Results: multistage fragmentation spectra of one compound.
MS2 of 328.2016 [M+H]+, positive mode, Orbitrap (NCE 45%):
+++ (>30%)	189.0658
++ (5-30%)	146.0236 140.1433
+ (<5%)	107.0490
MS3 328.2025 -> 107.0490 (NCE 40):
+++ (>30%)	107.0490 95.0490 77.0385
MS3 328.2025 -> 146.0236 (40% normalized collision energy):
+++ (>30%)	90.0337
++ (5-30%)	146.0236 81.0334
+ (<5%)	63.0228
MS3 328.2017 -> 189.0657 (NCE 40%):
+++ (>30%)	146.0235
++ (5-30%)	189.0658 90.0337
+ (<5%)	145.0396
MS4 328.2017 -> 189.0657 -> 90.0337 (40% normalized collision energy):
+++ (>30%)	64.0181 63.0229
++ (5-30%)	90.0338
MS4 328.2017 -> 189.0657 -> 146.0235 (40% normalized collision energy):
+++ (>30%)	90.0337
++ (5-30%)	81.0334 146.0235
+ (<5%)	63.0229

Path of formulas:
C19H26N3O2+ -(C9H17N)-> C10H9N2O2+ -(C2H5N)-> C8H4NO2+
- Elemental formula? C19H25N3O2
- Best-matching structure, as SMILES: O=c1c2ccccc2nc(N2CCC3CCCCC3C2)n1CCO
